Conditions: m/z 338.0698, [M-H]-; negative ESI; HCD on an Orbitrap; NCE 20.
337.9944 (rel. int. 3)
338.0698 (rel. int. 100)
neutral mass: 339.0775
candidate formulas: C16H10FN5O3 (+0.9 ppm), C18H14ClN3O2 (-1.1 ppm), C13H14ClF4N3O (+2.7 ppm), C14H15FN3O4P (-4.0 ppm); 40 CHNOPSFCl formulas within 5 ppm
formula: C18H14ClN3O2
smiles: COc1ccccc1C(=O)Nc1cnc(-c2ccc(Cl)cc2)nc1
